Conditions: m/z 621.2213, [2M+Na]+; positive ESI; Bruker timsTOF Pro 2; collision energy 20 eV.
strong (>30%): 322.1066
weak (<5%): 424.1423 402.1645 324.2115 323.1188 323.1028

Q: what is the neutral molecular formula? C17H17NO4. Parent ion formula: C34H34N2NaO8+.
